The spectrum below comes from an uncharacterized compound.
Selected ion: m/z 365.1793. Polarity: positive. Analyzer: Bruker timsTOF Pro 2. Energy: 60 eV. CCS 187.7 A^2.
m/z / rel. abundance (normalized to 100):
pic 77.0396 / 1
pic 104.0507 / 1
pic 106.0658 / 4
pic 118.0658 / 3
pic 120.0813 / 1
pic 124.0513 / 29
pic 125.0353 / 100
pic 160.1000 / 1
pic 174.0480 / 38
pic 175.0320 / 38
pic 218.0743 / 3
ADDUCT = [M+H]+
FORMULA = C18H22F2N4O2
SMILES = O=C(c1cc(OC(F)F)n(C)n1)N1CCN(c2ccccc2)CC1CC
